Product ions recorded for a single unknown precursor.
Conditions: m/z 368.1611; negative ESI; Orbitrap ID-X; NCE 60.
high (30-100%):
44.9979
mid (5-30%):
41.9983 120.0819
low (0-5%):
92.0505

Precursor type [M+HCOO]-; M(neutral) = 368.1611 - 44.9982 = 323.1629 Da.
Accurate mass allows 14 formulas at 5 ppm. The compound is C19H21N3O2 (-1.5 ppm, 11 rings plus double bonds).
Explaining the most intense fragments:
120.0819 C8H10N-, loss of C12H12N2O4
41.9983 CNO-, loss of C19H22N2O3; cyanate
Cleavage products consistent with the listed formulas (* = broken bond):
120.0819 *Nc1cc(C)cc(C)c1
Assigned: 1-(3,5-DIMETHYLPHENYL)-3-(2-OXO-1-PHENYLPYRROLIDIN-3-YL)UREA / C19H21N3O2 / Cc1cc(C)cc(NC(=O)NC2CCN(c3ccccc3)C2=O)c1
